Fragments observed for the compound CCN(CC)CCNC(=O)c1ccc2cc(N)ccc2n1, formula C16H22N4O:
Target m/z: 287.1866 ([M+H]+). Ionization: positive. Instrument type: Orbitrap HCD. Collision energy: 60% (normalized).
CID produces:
strong (>30%): 161.071 170.071
medium (5-30%): 100.112 143.060 214.098
weak (<5%): 45.034 72.081
